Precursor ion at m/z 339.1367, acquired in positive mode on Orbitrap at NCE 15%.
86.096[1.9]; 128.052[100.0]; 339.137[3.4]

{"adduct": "[M+H]+", "formula": "C16H22N2O4S", "precursor_ion": "C16H23N2O4S+", "fragments": "128.052 C6H10NS+", "smiles": "COC(=O)c1cc(OC)c(OC)cc1NC(=S)N1CCCCC1"}
